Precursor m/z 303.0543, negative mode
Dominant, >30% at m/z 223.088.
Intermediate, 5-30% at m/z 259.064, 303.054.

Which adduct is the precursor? [M-H]-. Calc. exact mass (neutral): 304.0615. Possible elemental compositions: C15H13ClN2O3 (+0.4 ppm), C9H14ClN6O2P (+3.7 ppm), C9H8N10OS (+4.1 ppm); 66 CHNOPSFCl formulas within 10 ppm. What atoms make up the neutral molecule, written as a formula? C15H13ClN2O3. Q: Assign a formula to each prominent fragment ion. 259.064 C14H12ClN2O-; 223.088 C14H11N2O-. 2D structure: CNc1ccccc1C(=O)Nc1ccc(Cl)c(C(=O)O)c1. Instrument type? Bruker timsTOF Pro 2. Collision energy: 20 eV. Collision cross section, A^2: 169.0.
